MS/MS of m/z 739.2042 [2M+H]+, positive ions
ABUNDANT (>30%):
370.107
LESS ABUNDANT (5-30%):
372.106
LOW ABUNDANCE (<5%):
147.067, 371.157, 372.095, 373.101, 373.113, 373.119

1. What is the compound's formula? C18H16ClN5O2
2. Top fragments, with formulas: 370.107 C18H17ClN5O2+
3. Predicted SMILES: CC(C(=O)N1CCOc2c(Cl)cccc21)n1nnc(-c2ccccc2)n1
4. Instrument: Bruker timsTOF Pro 2
5. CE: 20 eV
